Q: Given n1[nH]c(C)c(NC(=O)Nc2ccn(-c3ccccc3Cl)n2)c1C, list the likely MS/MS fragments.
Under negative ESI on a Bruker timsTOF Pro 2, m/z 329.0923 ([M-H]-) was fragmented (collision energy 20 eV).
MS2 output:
LARGE [>30%]: 110.072 [C5H8N3-], 136.051 [C6H6N3O-], 192.033 [C9H7ClN3-], 329.092 [C15H14ClN6O-]
MEDIUM [5-30%]: 261.087 [C14H9N6-]
SMALL [<5%]: 95.050, 128.049 [C9H6N-]
CCS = 186.6
